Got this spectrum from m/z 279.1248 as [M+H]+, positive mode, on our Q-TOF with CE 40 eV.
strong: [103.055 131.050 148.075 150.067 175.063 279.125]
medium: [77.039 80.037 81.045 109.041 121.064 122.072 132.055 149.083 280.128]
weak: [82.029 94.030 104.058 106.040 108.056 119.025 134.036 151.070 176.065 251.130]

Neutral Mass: 278.1168
Formula: C16H14N4O
Rdbe: 12
Groups: amide; benzene ring; pyridine
Name: 4-ethenyl-N-{2-methyl-[1,2,4]triazolo[1,5-a]pyridin-6-yl}benzamide
Smiles: Cc1nc2ccc(NC(=O)c3ccc(C=C)cc3)cn2n1
